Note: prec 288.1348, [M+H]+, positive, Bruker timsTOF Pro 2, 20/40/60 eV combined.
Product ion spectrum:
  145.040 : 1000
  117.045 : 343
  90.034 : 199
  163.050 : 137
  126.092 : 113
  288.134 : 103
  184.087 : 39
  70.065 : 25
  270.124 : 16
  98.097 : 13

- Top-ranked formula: C15H17N3O3
- Which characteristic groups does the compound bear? carboxylic acid, amide, pyridine, imidazole
- Inferred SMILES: CC(CN(C(=O)c1cn2ccccc2n1)C1CC1)C(=O)O
